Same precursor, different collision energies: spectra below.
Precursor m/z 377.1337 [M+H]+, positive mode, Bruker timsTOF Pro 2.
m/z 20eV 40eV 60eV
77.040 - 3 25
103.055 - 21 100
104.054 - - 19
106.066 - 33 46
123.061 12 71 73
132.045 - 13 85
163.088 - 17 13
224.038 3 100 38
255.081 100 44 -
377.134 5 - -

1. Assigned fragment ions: 224.038 C10H10NO3S+; 123.061 C8H8F+
2. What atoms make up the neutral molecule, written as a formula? C19H21FN2O3S
3. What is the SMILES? O=S1(=O)CCCN1c1ccc(C(=O)N(C)C(C)c2ccc(F)cc2)cc1
